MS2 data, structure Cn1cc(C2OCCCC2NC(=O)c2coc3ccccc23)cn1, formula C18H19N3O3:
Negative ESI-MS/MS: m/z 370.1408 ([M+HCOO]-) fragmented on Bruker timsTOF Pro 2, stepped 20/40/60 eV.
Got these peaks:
Mz 117.0351 Int 100
Mz 324.1349 Int 83
CCS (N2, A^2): 188.5
